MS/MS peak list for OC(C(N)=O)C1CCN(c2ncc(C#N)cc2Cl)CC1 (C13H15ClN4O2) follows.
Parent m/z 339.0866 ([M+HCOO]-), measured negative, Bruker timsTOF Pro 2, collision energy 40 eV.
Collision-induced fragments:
- dominant (over 30%): 152.0020 220.0647
- intermediate (5 to 30%): 110.0596 116.0247 165.0103
- minor (up to 5%): 89.0143 275.0712
